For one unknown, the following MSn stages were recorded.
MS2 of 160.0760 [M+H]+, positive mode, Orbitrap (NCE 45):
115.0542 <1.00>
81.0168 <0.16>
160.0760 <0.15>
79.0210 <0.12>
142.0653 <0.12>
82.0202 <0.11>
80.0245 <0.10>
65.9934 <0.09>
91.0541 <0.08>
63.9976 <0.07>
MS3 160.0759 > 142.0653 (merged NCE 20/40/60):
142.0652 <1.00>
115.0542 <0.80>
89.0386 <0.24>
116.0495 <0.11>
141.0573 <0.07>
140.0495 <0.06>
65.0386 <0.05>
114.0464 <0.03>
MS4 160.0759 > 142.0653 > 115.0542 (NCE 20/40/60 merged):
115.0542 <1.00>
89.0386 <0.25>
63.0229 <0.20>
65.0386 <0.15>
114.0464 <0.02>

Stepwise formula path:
C10H10NO+ -(H2O)-> C10H8N+ -(CHN)-> C9H7+
- what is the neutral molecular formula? C10H9NO
- Putative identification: Drinidene
- Structure, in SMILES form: NC=C1Cc2ccccc2C1=O
